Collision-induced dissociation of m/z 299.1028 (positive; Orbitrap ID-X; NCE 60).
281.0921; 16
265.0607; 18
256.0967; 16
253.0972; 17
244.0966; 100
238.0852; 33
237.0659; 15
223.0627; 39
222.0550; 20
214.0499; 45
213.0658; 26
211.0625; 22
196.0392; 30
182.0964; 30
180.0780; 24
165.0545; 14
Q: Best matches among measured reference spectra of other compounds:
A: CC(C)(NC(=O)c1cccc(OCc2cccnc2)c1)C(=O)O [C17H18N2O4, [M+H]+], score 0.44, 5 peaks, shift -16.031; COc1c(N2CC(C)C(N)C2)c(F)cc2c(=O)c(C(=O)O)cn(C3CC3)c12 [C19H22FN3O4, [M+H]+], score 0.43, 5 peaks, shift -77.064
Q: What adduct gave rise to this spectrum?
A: [M+H]+
Q: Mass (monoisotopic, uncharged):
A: 298.0954
Q: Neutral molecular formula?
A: C16H14N2O4
Q: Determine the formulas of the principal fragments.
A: 238.0852 C15H12NO2+; 223.0627 C14H9NO2+; 214.0499 C12H8NO3+
Q: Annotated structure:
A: CC(C)c1ccc2oc3nc(N)c(C(=O)O)cc3c(=O)c2c1
Q: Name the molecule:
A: amlexanox
